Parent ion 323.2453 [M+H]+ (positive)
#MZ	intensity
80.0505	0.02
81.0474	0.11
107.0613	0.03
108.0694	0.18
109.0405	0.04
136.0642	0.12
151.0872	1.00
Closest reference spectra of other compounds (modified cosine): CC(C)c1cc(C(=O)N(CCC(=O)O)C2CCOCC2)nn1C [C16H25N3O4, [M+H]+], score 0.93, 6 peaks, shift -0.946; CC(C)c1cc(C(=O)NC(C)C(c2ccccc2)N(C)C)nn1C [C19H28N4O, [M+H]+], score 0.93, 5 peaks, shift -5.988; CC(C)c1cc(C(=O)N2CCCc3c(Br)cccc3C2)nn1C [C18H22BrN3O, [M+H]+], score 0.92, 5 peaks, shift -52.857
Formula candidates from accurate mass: C10H30N10S (+1.4 ppm), C15H35N2O3P (-1.6 ppm), C17H30N4O2 (+3.6 ppm), C16H34O6 (+7.7 ppm), C10H27FN10O (+8.3 ppm); 11 CHNOPSFCl formulas within 10 ppm
Identify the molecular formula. C17H30N4O2
Can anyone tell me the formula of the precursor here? C17H31N4O2+
Note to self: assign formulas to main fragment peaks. 151.0872 C8H11N2O+; 136.0642 C7H8N2O+; 109.0405 C5H5N2O+; 108.0694 C6H8N2+; 107.0613 C6H7N2+; 81.0474 C4H5N2+
What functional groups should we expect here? amide; alcohol; tertiary amine; piperazine; pyrazole
2D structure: CC(C)c1cc(C(=O)N2CCN(CC(C)(C)O)CC2C)n(C)n1
Give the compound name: 2-methyl-1-{3-methyl-4-[1-methyl-3-(propan-2-yl)-1H-pyrazole-5-carbonyl]piperazin-1-yl}propan-2-ol
MS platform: Bruker timsTOF Pro 2
Energy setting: 60 eV
